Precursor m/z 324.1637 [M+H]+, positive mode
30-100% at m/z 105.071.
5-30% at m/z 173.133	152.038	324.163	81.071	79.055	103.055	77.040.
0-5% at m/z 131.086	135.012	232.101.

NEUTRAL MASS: 323.1555
FORMULA: C17H25NO3S
DIAGNOSTIC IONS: 77.040 = phenyl
SMILES: C(C)(C(=O)NCC1(c2cccc(C)c2)CCCC1)S(C)(=O)=O
INSTRUMENT: Bruker timsTOF Pro 2
COLLISION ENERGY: stepped 20/40/60 eV
CCS: 174.3
